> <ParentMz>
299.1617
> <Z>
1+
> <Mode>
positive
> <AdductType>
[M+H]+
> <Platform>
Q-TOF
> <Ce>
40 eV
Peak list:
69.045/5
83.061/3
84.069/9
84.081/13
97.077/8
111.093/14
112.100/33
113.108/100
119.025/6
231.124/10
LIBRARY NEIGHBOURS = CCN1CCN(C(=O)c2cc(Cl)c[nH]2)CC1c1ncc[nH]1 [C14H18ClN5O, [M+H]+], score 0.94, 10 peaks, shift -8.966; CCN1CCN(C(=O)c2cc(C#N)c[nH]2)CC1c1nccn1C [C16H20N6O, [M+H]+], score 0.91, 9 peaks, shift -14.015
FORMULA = C15H18N6O
SMILES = CCN1CCN(C(=O)c2cc(C#N)c[nH]2)CC1c1ncc[nH]1
NAME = 5-[4-ethyl-3-(1H-imidazol-2-yl)piperazine-1-carbonyl]-1H-pyrrole-3-carbonitrile
